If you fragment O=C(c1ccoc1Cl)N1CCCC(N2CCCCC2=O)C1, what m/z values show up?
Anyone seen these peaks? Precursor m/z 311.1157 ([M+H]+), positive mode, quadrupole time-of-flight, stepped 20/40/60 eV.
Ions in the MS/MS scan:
  (72.984 6) C3H2Cl+
  (84.081 3) C5H10N+
  (86.964 9)
  (100.076 5) C5H10NO+
  (128.975 100) C5H2ClO2+
  (212.048 9) C10H11ClNO2+
  (311.116 87) C15H20ClN2O3+
CCS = 165.9
